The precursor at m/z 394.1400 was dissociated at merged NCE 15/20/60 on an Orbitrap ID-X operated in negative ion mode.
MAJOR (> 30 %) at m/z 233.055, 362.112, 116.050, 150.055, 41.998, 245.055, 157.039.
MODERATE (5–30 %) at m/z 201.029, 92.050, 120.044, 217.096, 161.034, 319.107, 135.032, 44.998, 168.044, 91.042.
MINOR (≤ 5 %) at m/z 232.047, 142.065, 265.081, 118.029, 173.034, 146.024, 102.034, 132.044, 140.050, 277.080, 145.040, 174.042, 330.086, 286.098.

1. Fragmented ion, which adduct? [M-H]-
2. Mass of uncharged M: 395.1481
3. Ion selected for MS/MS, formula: C21H20N3O5-
4. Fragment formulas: 362.112 C20H16N3O4-; 245.055 C12H9N2O4-; 233.055 C11H9N2O4-; 201.029 C10H5N2O3-; 157.039 C9H5N2O-; 150.055 C8H8NO2-; 116.050 C8H6N-; 41.998 CNO-
5. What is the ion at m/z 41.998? CNO-
6. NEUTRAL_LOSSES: CH4O (methanol) to 362.112
7. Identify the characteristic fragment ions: 41.998 = cyanate
8. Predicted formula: C21H21N3O5
9. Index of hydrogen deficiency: 13
10. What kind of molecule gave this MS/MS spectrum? Carboxylic acids and derivatives
11. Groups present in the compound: ester; methoxy; urea; benzene ring; indole
12. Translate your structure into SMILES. COC(=O)c1ccccc1NC(=O)NC(Cc1c[nH]c2ccccc12)C(=O)OC
